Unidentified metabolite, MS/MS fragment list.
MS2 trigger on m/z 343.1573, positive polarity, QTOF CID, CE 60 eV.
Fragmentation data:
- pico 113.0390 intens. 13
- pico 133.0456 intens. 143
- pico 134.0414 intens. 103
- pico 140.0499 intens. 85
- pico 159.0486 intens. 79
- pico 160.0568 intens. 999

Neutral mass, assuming [M+H]+: 343.1573 - 1.0073 = 342.1500 Da.
Accurate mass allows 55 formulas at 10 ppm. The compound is C18H19FN4O2 (+2.4 ppm, 11 rings plus double bonds).
Peak-by-peak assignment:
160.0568 C10H7FN+, loss of C8H13N3O2
159.0486 C10H6FN+, loss of C8H14N3O2
140.0499 C10H6N+, loss of C8H14FN3O2
Fragment-to-structure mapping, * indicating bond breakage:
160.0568 *Cc1ccc(F)c2cccnc12
159.0486 *Cc1ccc(F)c2cccnc12
140.0499 *Cc1ccc(*)c2cccnc12
Formula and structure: C18H19FN4O2; C(NCc1ccc(F)c2cccnc12)C1CCC(c2nc(C)no2)O1
